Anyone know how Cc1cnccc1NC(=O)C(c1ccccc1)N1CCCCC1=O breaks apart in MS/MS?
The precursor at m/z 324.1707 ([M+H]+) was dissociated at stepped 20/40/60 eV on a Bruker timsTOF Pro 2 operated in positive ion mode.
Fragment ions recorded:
# large, over 30%
109.0766 [C6H9N2+]	188.1074 [C12H14NO+]	216.1023 [C13H14NO2+]
# medium, 5 to 30%
82.0660 [C5H8N+]	91.0551 [C7H7+]	117.0706 [C9H9+]	160.1126 [C11H14N+]
# small, up to 5%
104.0503 [C7H6N+]	143.0863 [C11H11+]	145.0654 [C10H9O+]	145.1021 [C11H13+]
CCS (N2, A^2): 180.1
